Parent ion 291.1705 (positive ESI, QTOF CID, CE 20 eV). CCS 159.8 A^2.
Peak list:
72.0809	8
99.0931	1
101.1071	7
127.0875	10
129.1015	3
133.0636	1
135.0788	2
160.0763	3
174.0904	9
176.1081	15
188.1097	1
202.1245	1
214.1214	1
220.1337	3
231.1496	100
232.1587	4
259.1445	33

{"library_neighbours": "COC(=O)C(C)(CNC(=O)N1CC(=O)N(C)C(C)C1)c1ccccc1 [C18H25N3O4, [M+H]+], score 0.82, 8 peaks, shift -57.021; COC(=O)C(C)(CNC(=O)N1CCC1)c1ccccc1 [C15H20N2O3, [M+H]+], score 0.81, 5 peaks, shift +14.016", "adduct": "[M+H]+", "formula": "C16H22N2O3", "smiles": "COCc1cccc(CC(=O)N2CCCNC(=O)C2C)c1"}
